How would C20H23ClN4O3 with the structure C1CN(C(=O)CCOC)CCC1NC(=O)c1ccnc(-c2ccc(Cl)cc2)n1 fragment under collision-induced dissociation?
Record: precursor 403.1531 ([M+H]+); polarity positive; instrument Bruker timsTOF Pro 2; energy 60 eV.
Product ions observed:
strong (>30%): 189.022 [C10H6ClN2+]
medium (5-30%): 84.082 [C5H10N+] 162.011
weak (<5%): 216.033 [C11H7ClN3+] 191.038 [C10H8ClN2+] 234.043 [C11H9ClN3O+] 153.067 138.011
